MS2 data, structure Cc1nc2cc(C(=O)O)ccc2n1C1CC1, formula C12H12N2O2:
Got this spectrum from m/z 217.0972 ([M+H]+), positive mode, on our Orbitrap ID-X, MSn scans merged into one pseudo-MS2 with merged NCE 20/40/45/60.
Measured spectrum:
41.038 6
63.023 4
65.038 3
90.034 3
92.049 3
104.049 3
131.060 4
132.068 6
133.076 4
145.076 11
159.055 12
159.067 4
173.107 4
176.058 6
177.066 8
217.097 100
